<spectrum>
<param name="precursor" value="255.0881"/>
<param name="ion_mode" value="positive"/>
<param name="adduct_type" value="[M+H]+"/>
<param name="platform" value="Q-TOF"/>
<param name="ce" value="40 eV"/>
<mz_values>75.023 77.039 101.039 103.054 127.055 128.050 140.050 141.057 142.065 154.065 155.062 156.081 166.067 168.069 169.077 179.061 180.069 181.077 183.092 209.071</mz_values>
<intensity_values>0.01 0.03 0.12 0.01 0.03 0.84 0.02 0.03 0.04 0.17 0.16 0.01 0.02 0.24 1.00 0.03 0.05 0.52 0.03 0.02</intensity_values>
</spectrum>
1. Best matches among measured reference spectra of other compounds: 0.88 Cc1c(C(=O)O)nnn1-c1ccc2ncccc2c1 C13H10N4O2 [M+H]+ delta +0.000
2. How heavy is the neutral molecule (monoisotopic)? 254.0804
3. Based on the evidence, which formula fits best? C13H10N4O2
4. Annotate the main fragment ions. 128.050 C9H6N+
5. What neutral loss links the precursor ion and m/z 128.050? C4H5N3O2
6. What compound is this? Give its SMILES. c1cnc2c(-n3nnc(C(=O)O)c3C)cccc2c1
